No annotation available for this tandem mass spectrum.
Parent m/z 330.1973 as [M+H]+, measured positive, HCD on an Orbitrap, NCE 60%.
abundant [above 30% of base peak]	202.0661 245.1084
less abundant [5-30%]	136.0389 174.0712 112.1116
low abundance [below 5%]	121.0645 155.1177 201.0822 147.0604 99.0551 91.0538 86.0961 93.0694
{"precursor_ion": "C19H25FN3O+", "formula": "C19H24FN3O", "groups": "amide, tertiary amine, benzene ring, piperidine, aryl fluoride", "smiles": "Cn1cc(-c2ccc(F)cc2)cc1C(=O)NCCN1CCCCC1", "name": "4-(4-FLUOROPHENYL)-1-METHYL-N-[2-(PIPERIDIN-1-YL)ETHYL]-1H-PYRROLE-2-CARBOXAMIDE"}
